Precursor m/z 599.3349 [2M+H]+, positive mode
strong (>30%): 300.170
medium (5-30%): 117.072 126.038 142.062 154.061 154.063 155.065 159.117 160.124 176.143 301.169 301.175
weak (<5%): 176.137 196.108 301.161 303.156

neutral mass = 299.1634
formula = C17H21N3O2
fragments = 300.170 C17H22N3O2+; 159.117 C12H15+; 142.062 C5H8N3O2+
rdbe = 9
smiles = Cc1[nH]c(=O)[nH]c1C(=O)N1CC(C)(C)CC1c1ccccc1
name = 4-(4,4-dimethyl-2-phenylpyrrolidine-1-carbonyl)-5-methyl-2,3-dihydro-1H-imidazol-2-one
instrument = Bruker timsTOF Pro 2
collision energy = 40 eV
ccs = 247.8
